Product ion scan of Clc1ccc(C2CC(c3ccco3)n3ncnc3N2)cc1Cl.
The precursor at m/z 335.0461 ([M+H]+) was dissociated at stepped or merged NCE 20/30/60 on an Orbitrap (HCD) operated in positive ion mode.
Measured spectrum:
• 81.0334|34
• 85.0508|52
• 95.0352|170
• 113.0458|228
• 152.0623|84
• 153.0700|132
• 171.9719|104
• 181.0650|441
• 182.9765|77
• 184.9796|72
• 188.0390|170
• 216.0338|207
• 223.0077|46
• 241.0040|718
• 251.0022|999
• 335.0458|425
